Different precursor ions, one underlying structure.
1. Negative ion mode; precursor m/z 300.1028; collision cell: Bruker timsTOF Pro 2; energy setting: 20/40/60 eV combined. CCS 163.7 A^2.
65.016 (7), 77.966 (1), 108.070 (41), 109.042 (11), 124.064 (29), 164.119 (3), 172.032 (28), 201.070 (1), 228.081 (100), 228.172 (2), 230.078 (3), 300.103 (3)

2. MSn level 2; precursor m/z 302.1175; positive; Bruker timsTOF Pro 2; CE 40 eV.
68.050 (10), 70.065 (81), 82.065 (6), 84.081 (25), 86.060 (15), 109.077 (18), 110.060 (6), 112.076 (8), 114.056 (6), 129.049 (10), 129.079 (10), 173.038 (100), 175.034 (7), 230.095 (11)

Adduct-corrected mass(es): 301.1101 from 300.1028 as [M-H]-; 301.1102 from 302.1175 as [M+H]+.
Question: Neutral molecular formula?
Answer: C12H19N3O4S
Question: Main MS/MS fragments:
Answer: from the [M+H]+ precursor, 173.038 C6H9N2O2S+, 109.077 C6H9N2+, 86.060 C4H8NO+, 84.081 C5H10N+, 70.065 C4H8N+
Question: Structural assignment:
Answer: C1CC1N(CCC(=O)O)S(=O)(=O)c1cnc(C(C)C)[nH]1
Question: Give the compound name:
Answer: 3-[N-cyclopropyl-2-(propan-2-yl)-1H-imidazole-4-sulfonamido]propanoic acid
